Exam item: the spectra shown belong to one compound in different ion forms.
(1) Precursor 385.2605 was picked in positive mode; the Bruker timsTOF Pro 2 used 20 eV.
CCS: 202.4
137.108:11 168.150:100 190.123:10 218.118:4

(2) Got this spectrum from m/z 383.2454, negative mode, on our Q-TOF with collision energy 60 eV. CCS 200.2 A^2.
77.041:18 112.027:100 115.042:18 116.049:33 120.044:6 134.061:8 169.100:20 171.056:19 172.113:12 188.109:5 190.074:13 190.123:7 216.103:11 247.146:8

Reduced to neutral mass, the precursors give 384.2532 from 385.2605 as [M+H]+, 384.2527 from 383.2454 as [M-H]-.
{"formula": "C22H32N4O2", "fragments": "from the [M-H]- precursor, 171.056 C10H7N2O-, 169.100 C8H13N2O2-, 116.049 C8H6N-, 115.042 C8H5N-, 77.041 C6H5-", "smiles": "c1(CN(C)C(=O)C(NC(=O)c2ccccc2)C(C)CC)cc(C(C)(C)C)[nH]n1"}
